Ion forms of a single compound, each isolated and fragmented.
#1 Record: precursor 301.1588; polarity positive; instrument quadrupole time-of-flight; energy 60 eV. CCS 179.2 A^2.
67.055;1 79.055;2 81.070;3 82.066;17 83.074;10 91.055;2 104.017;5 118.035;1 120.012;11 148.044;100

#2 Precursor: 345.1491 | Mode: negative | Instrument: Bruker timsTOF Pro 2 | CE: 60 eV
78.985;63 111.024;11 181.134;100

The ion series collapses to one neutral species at 300.1515 from 301.1588 as [M+H]+, 300.1509 from 345.1491 as [M+HCOO]-.
{"formula": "C14H24N2O3S", "fragments": "from the [M+H]+ precursor, 148.044 C5H10NO2S+, 120.012 C3H6NO2S+, 104.017 C3H6NOS+, 83.074 C5H9N+, 82.066 C5H8N+", "smiles": "O=C(CN1CCS(=O)(=O)CC1)NCC1(C2CC2)CCC1"}
